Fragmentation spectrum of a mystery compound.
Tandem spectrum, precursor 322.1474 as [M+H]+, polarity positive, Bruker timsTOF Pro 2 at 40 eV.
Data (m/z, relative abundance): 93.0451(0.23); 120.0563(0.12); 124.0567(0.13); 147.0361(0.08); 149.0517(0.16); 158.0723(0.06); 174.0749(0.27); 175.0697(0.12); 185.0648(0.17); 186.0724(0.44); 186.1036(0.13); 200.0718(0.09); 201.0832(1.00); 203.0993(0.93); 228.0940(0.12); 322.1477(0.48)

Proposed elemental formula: C18H16FN5. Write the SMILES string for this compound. N#Cc1c(F)cccc1N1CCC(c2nnc3ccccn23)CC1. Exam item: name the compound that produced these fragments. 2-fluoro-6-(4-{[1,2,4]triazolo[4,3-a]pyridin-3-yl}piperidin-1-yl)benzonitrile.
